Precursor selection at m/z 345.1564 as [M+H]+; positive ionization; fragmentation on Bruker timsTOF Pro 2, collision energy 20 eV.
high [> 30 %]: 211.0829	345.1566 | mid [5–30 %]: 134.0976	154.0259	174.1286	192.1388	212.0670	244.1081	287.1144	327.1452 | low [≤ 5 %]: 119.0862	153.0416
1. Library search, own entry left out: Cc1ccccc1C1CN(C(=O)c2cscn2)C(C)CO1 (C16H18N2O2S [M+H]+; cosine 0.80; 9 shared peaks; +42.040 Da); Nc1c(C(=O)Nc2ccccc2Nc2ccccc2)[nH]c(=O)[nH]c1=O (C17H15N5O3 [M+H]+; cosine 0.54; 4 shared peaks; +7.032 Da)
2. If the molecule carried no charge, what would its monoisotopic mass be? 344.1485
3. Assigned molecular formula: C17H20N4O4
4. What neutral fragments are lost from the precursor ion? H2O (water) to 327.1452
5. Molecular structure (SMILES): Cc1ccccc1C1CN(C(=O)c2n[nH]c(C)c2[N+](=O)[O-])C(C)CO1
